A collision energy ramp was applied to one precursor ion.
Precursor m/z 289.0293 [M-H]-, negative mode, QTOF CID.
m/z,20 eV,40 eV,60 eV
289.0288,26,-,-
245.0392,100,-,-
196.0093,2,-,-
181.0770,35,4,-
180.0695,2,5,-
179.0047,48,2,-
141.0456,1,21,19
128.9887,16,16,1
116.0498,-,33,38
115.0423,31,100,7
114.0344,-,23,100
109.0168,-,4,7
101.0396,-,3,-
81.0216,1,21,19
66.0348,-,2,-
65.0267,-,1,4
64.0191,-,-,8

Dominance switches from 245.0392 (C12H9N2O2S-) to 114.0344 (C8H4N-) across the collision energy range.
fragments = 245.0392 C12H9N2O2S-, 179.0047 C8H5NO2S-, 128.9887 C4H3NO2S-, 116.0498 C8H6N-, 114.0344 C8H4N-, 81.0216 C4H3NO-
formula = C13H10N2O4S
smiles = C#Cc1cccc(NS(=O)(=O)c2c[nH]c(C(=O)O)c2)c1
